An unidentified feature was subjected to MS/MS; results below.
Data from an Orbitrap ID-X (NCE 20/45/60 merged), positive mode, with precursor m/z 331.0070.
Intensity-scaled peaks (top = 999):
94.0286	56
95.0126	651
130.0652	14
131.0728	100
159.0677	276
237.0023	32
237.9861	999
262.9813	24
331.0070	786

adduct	[M+H]+
formula	C15H11BrN2O2
groups	amide; benzene ring; pyridine; furan; aryl bromide
smiles	c1(Br)ccc2nc(C)cc(NC(=O)c3ccco3)c2c1
